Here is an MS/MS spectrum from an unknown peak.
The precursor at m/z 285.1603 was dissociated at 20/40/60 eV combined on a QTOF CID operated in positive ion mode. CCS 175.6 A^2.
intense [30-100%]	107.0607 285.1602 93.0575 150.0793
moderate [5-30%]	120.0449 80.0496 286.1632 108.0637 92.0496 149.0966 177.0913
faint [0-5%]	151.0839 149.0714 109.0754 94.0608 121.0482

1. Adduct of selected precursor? [M+H]+
2. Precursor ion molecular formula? C17H21N2O2+
3. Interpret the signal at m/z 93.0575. C6H7N+
4. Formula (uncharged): C17H20N2O2
5. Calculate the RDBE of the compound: 9
6. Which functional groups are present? amide, benzene ring, pyridine
7. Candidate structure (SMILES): C(Oc1c(C)cc(C)cc1C)C(=O)NCc1cccnc1
